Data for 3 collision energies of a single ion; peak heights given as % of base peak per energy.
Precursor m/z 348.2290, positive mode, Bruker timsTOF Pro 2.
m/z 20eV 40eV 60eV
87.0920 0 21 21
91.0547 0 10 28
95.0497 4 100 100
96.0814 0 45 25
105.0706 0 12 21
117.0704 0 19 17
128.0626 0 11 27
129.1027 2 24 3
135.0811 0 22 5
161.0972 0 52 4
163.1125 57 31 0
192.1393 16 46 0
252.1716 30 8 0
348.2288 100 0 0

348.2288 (C19H30N3O3+) is most intense at low collision energy but is overtaken by 95.0497 (C6H7O+) at high collision energy.
What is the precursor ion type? [M+H]+
Proposed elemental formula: C19H29N3O3
Propose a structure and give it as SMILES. c1(C)ccc(C2CCCCCN2CC(=O)N2CCN(C(C)=O)CC2)o1
